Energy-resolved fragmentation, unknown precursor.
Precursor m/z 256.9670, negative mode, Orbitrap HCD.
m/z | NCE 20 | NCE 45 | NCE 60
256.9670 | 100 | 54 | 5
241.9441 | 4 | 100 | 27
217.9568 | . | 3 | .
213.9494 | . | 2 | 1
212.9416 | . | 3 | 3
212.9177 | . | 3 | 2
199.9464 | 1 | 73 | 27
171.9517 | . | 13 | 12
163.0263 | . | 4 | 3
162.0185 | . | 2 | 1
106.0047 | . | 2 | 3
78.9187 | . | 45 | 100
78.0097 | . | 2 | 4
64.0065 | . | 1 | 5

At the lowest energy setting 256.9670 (C7H6BrN4O2-) is the base peak; at the highest, 78.9187 (Br-) is.
- Adduct: [M-H]-
- Assign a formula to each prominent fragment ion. 241.9441 C6H3BrN4O2-; 78.9187 Br-
- What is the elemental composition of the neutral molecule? C7H7BrN4O2
- Structure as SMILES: Cn1c(=O)c2[nH]c(Br)nc2n(C)c1=O
- Name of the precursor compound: 8-Bromotheophylline
